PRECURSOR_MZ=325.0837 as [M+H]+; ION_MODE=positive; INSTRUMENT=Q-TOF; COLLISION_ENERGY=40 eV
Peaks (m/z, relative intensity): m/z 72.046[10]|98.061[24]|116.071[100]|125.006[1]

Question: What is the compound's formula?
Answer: C12H15F3N2O3S
Question: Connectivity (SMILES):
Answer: OC(C)C(=O)NCCN=S(=O)(c1ccccc1)C(F)(F)F
Question: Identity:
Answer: 2-hydroxy-N-(2-{[oxo(phenyl)(trifluoromethyl)-lambda6-sulfanylidene]amino}ethyl)propanamide
